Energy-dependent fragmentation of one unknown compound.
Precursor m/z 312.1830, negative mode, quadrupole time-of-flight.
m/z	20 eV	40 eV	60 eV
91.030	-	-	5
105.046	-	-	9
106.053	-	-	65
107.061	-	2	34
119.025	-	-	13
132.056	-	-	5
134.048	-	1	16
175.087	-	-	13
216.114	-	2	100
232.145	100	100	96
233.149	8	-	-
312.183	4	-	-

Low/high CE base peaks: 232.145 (C13H18N3O-) / 216.114 (C12H14N3O-).
Note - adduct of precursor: [M-H]-. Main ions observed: 232.145 C13H18N3O-; 216.114 C12H14N3O-; 175.087 C10H11N2O-; 119.025 C6H3N2O-; 107.061 C6H7N2-; 106.053 C6H6N2-. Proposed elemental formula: C17H23N5O. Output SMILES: CC1CCN(C(=O)c2ccc(N(C)Cc3ncc[nH]3)nc2)CC1.
